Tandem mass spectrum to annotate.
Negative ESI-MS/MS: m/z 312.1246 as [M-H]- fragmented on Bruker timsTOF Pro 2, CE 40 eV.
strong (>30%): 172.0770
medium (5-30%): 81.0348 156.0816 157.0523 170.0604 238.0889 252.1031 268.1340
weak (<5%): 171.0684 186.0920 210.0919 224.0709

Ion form [M-H]-; neutral M computed as 312.1246 + 1.0073 = 313.1319.
36 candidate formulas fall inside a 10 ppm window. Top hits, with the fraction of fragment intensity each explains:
C11H19N7O2S -0.7 ppm, 100%
C18H19NO4 +1.5 ppm, 100%
C10H23N3O6S +3.6 ppm, 100%
C12H20N5O3P +4.8 ppm, 100%
Tie-break: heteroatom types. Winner C18H19NO4 (+1.5 ppm, RDBE 10); runner-up C11H19N7O2S needs more element kinds.
Subformula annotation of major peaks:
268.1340 C17H18NO2-, loss of carbon dioxide (CO2)
252.1031 C16H14NO2-, loss of C2H4O2
238.0889 C15H12NO2-, loss of C3H6O2
186.0920 C12H12NO-, loss of C6H6O3
172.0770 C11H10NO-, loss of C7H8O3
170.0604 C11H8NO-, loss of C7H10O3
156.0816 C11H10N-, loss of C7H8O4
81.0348 C5H5O-, loss of C13H13NO3
Likely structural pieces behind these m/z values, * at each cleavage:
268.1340 *c1ccc(CN2Cc3ccc(OC)cc3C3(CC3)C2)o1
252.1031 *Oc1ccc2c(c1)C1(CC1)CN(Cc1ccc(*)o1)C2
186.0920 *N1Cc2ccc(OC)cc2C2(CC2)C1
172.0770 *Oc1ccc2c(c1)C1(CC1)CN(*)C2
Final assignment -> 5-({6'-methoxy-2',3'-dihydro-1'H-spiro[cyclopropane-1,4'-isoquinolin]-2'-yl}methyl)furan-2-carboxylic acid, C18H19NO4, COc1ccc2c(c1)C1(CC1)CN(Cc1ccc(C(=O)O)o1)C2
Caveat: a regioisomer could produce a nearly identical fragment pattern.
